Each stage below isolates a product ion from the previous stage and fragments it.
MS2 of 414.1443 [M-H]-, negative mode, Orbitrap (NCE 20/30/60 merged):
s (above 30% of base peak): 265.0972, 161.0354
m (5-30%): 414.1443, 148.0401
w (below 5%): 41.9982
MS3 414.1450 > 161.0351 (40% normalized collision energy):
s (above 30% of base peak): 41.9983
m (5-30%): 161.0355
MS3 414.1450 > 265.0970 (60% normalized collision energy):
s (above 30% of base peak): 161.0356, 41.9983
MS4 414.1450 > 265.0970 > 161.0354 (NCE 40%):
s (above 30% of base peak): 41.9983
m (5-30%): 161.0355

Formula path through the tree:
C24H20N3O4- -(C16H15NO2)-> C8H5N2O2-
C24H20N3O4- -(C8H7NO2)-> C16H13N2O2- -(C8H8)-> C8H5N2O2-
Question: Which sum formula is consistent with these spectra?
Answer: C24H21N3O4
Question: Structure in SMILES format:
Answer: O=C(NO)c1ccc(Cn2c(=O)n(CCc3ccccc3)c(=O)c3ccccc32)cc1
